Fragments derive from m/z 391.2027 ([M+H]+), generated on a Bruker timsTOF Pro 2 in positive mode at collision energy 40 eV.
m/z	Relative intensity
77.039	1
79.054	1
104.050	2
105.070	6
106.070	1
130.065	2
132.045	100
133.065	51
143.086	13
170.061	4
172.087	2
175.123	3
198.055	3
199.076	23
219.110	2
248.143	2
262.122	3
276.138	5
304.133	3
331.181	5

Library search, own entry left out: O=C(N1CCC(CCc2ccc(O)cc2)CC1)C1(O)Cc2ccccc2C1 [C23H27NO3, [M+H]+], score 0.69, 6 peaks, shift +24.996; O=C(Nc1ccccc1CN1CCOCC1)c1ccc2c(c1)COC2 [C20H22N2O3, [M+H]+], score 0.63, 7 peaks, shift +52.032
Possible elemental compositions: C21H33ClF2S (-1.4 ppm), C24H26N2O3 (+2.8 ppm), C16H30N4O5S (+4.4 ppm), C29H26O (-7.5 ppm), C21H28ClFN4 (-8.3 ppm); 79 CHNOPSFCl formulas within 10 ppm
Which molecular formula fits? C24H26N2O3
Which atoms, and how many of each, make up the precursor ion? C24H27N2O3+
Inferred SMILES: c1ccc(NC(=O)c2ccc(-c3ccc(CC)cc3)o2)c(CN(CC)C(C)=O)c1
